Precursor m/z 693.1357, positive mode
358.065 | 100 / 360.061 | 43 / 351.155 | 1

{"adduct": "[2M+Na]+", "formula": "C17H18ClNO2S", "instrument": "Bruker timsTOF Pro 2", "collision_energy": "20 eV", "ccs": "245.7"}
